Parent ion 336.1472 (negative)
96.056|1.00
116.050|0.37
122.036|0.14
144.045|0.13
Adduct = [M-H]-
Candidate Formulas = C18H19N5O2 (+1.8 ppm), C12H21F2N5O4 (-5.0 ppm), C15H25F2NO3S (+6.4 ppm), C18H24FNO2S (+9.8 ppm); 38 CHNOPSFCl formulas within 10 ppm
Formula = C18H19N5O2
Rdbe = 12
Smiles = CC(=O)N1c2ccccc2CC1C(=O)Nc1cc(C)n(CCC#N)n1
Name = (2S)-1-acetyl-N-[1-(2-cyanoethyl)-5-methyl-1H-pyrazol-3-yl]-2,3-dihydro-1H-indole-2-carboxamide
Instrument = Bruker timsTOF Pro 2
Collision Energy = 60 eV
Ccs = 201.3
